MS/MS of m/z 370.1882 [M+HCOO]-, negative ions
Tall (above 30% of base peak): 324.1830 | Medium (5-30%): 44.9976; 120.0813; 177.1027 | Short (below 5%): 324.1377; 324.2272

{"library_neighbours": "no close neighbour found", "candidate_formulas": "C14H28FNO6 (-0.2 ppm), C18H23N5O (-0.8 ppm), C15H24FN5O2 (-4.3 ppm); 10 CHNOPSFCl formulas within 5 ppm", "formula": "C18H23N5O", "precursor_ion": "C19H24N5O3-", "groups": "urea; benzene ring", "smiles": "Cc1cc(C)cc(NC(=O)N(C)C2CN(c3ccc(C)nn3)C2)c1", "instrument": "Orbitrap ID-X", "collision_energy": "20% (normalized)"}
